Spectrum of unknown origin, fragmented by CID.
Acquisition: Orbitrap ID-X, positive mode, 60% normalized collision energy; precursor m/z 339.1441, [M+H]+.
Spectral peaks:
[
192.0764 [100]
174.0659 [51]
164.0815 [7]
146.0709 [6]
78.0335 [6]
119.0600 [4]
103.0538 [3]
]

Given [M+H]+, one obtains M = 339.1441 - 1.0073 = 338.1368 Da.
Searched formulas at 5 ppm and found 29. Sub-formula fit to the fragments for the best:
C12H19N8O2P -0.1 ppm, 100%
C13H19ClN8O -0.6 ppm, 100%
C11H15FN10O2 +1.4 ppm, 100%
C18H18N4O3 -3.2 ppm, 100%
C9H20FN8O3P -3.5 ppm, 97%
Fragment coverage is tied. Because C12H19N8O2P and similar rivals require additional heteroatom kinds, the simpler C18H18N4O3 is chosen (-3.2 ppm; RDBE 12).
Top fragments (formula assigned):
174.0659 C9H8N3O+, loss of C9H11NO2
146.0709 C8H8N3+, loss of C10H11NO3
103.0538 C8H7+, loss of C10H12N4O3
The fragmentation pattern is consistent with Cc1cc(C)n2ncc(C(=O)NCC(C(=O)O)c3ccccc3)c2n1, formula C18H18N4O3.
